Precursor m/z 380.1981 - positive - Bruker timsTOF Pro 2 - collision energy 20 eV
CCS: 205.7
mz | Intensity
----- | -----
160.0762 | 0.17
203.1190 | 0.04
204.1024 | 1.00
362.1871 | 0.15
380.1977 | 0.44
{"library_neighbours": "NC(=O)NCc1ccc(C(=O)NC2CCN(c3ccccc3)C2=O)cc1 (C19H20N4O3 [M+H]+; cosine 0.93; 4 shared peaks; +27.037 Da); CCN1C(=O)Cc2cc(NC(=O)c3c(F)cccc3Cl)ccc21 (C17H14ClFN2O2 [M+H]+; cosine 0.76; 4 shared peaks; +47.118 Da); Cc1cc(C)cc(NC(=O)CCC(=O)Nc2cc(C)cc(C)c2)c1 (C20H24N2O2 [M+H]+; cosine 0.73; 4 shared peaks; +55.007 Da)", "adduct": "[M+H]+", "candidate_formulas": "C21H30ClNO3 (-1.6 ppm), C22H25N3O3 (+3.2 ppm), C11H27F2N5O7 (+7.8 ppm), C16H30FN3O4S (-8.7 ppm), C20H24F3N3O (+9.7 ppm); 56 CHNOPSFCl formulas within 10 ppm", "formula": "C22H25N3O3", "rdbe": "12", "smiles": "O=C(c1ccc(C(=O)NC2CCN(c3ccccc3)C2=O)cc1)N(CC)CC"}
